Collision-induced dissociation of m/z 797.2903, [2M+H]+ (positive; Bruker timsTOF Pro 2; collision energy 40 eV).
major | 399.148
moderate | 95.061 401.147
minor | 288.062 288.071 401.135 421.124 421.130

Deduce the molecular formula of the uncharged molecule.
C20H22N4O3S
Main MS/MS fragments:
399.148 C20H23N4O3S+; 95.061 C5H7N2+
Contained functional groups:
amide; sulfonamide; benzene ring; imidazole
Inferred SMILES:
Cc1ccc(S(=O)(=O)NCc2ccccc2)cc1C(=O)NC(C)c1ncc[nH]1
